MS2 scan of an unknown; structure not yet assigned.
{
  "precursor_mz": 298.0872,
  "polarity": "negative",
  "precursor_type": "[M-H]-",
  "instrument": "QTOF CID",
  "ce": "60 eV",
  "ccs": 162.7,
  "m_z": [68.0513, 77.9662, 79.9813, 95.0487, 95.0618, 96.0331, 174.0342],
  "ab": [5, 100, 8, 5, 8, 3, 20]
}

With [M-H]- as the ion type, we get M = 298.0872 + 1.0073 = 299.0945.
44 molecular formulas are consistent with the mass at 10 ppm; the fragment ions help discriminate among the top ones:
C11H15FN5O2P -0.9 ppm, 100%
C12H17N3O4S +1.7 ppm, 100%
C9H18FN3O5S -2.2 ppm, 100%
Coverage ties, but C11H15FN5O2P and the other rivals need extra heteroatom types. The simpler C12H17N3O4S is right (+1.7 ppm; RDBE 6).
Going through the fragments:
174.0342 C5H8N3O2S-, loss of C7H8O2
95.0618 C5H7N2-, loss of C7H9NO4S
95.0487 C6H7O-, loss of C6H9N3O3S
79.9813 H2NO2S-, loss of C12H14N2O2
77.9662 NO2S-, loss of C12H16N2O2
Q: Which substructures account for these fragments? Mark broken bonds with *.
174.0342 *N(*)S(=O)(=O)c1c(C)cnn1C
95.0618 *c1c(C)cnn1C
Compound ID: 2-[(1,4-dimethyl-1H-pyrazol-5-yl)sulfonyl]-4-methyl-2-azabicyclo[2.1.1]hexane-1-carboxylic acid; molecular formula C12H17N3O4S; SMILES Cc1cnn(C)c1S(=O)(=O)N1CC2(C)CC1(C(=O)O)C2
Positional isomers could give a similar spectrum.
